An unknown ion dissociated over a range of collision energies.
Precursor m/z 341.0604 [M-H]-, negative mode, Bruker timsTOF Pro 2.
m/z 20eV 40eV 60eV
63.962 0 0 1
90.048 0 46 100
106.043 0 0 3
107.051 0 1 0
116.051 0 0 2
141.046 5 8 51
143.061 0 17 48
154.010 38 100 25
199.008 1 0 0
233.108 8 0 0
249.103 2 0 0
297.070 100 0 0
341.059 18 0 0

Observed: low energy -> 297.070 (C16H13N2O2S-) base peak; high energy -> 90.048 (C7H6-) base peak.
fragments: 297.070 C16H13N2O2S-; 154.010 C7H6O2S-; 143.061 C9H7N2-; 141.046 C9H5N2-; 90.048 C7H6-
formula: C17H14N2O4S
smiles: Cc1cc(S(=O)(=O)N2CCc3ccc(C#N)cc32)ccc1C(=O)O
